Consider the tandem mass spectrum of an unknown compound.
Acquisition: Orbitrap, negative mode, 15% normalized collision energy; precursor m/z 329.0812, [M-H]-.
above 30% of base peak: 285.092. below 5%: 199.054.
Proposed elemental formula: C13H18N2O6S. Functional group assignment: carboxylic acid, amide, methoxy, aniline nitrogen, sulfonamide, benzene ring. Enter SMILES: COC(C)(C(=O)O)C(=O)NCc1ccccc1NS(C)(=O)=O.
